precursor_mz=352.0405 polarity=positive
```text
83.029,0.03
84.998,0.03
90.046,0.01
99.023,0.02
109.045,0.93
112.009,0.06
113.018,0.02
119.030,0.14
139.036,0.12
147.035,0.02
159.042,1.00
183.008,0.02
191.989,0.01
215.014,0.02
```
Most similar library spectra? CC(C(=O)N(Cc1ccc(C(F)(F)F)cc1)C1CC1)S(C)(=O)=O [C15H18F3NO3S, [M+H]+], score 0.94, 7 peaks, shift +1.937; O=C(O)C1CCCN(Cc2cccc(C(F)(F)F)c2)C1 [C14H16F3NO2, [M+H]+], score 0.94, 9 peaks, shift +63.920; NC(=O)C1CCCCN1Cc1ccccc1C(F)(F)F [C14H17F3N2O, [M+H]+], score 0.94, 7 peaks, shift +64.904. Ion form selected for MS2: [M+H]+. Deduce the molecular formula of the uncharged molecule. C12H12F3N3O2S2. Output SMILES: CN(Cc1ccc(C(F)(F)F)cc1)c1ncc(S(N)(=O)=O)s1. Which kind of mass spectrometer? Bruker timsTOF Pro 2. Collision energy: 60 eV. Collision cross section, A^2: 176.8.
